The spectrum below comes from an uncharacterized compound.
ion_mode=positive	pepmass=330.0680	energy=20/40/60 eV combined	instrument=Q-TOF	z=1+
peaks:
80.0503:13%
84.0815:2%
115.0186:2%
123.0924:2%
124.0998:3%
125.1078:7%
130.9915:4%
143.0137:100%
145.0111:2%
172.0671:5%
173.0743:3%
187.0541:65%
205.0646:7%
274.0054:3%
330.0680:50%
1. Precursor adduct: [M+H]+
2. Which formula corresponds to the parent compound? C13H16ClN3O3S
3. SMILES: CC(C)Cn1cnc(S(=O)(=O)Nc2cc(O)ccc2Cl)c1
4. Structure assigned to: N-(2-chloro-5-hydroxyphenyl)-1-(2-methylpropyl)-1H-imidazole-4-sulfonamide
